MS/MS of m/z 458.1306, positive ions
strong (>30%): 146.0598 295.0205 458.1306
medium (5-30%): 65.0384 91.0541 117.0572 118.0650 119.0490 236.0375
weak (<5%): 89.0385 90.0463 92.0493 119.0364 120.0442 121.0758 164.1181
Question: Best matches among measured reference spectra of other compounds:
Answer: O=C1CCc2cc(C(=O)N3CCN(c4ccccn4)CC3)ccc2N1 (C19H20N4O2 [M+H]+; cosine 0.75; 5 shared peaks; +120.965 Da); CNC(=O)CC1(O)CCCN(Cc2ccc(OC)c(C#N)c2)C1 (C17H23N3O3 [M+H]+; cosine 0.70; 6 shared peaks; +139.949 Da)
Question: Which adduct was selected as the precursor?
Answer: [M+H]+
Question: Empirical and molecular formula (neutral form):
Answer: C21H23N5O3S2
Question: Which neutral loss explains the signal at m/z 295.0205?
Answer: C9H13N3
Question: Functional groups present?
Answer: amide, sulfone, aniline nitrogen, thioether, benzene ring, pyridine, piperazine
Question: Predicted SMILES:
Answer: O=C(c1ccc(NC2=NC3CS(=O)(=O)CC3S2)cc1)N1CCN(c2ccccn2)CC1
Question: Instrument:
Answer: Orbitrap ID-X, MSn scans merged into one pseudo-MS2
Question: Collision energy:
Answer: merged NCE 20/40/45/60
